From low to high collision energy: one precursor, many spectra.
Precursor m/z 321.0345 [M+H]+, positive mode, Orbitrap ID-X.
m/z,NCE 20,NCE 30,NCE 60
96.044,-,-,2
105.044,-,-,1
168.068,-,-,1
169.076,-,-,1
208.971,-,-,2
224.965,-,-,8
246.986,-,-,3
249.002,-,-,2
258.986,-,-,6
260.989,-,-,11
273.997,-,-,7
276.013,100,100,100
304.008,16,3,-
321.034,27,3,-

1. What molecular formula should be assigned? C13H13BrN4O
2. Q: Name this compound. 1-(6-bromoquinazolin-2-yl)pyrrolidine-2-carboxamide
3. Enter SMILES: NC(=O)C1CCCN1c1ncc2cc(Br)ccc2n1
